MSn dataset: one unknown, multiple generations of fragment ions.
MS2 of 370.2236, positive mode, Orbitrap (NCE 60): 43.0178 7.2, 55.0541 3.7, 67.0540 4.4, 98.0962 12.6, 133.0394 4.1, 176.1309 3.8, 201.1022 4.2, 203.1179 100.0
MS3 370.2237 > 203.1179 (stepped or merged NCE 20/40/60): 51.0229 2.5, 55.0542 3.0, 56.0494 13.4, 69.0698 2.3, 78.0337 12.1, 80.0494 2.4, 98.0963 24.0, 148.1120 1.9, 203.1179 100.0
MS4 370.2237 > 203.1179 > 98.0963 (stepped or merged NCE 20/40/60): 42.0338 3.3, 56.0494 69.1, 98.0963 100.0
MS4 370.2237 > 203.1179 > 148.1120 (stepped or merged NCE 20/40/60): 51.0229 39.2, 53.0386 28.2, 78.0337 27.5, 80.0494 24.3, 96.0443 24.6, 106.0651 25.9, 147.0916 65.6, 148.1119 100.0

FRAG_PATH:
C20H28N5O2+ -(C8H13N3O)-> C12H15N2O+ -(C6H3NO)-> C6H12N+
C20H28N5O2+ -(C8H13N3O)-> C12H15N2O+ -(C2HNO)-> C10H14N+
Identify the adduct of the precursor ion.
[M+H]+
Formula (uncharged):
C20H27N5O2
Which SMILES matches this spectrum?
CC1CCN(c2ccc(C(=O)Nc3cnn(CC4CCCO4)c3)cn2)CC1
